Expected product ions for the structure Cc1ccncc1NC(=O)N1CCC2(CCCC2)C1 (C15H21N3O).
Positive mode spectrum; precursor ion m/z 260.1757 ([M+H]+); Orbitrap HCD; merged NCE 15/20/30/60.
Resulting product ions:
```
80.0492 : 2
107.0601 : 19
126.1274 : 35
135.0550 : 100
260.1759 : 83
```
